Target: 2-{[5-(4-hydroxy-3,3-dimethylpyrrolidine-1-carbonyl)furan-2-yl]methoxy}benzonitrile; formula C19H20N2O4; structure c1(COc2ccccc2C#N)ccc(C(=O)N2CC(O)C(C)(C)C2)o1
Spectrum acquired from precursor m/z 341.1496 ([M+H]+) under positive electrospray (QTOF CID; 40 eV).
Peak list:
80.0260:19
81.0334:13
98.0968:9
108.0211:100
170.0605:11
177.1152:12
194.1178:16
198.0559:26
205.1104:23
222.1128:8
223.1211:100
226.0505:8
Ion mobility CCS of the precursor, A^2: 179.8
